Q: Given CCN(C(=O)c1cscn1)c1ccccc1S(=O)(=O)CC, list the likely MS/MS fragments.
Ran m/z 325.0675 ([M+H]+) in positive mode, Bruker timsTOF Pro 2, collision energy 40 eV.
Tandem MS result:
big peaks: [111.987, 220.107]
mid-size peaks: [111.983 [C4H2NOS+], 214.052 [C9H12NO3S+], 214.059, 170.026]
